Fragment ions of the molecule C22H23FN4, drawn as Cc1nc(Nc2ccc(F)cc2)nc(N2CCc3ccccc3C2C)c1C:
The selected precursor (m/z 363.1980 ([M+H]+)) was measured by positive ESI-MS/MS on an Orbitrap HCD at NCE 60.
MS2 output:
> 30 %: 91.0540; 109.0759; 131.0854; 216.0933; 245.1199. 5–30 %: 68.0493; 116.0619; 129.0698; 233.1199; 243.1042; 246.1276; 363.1977.
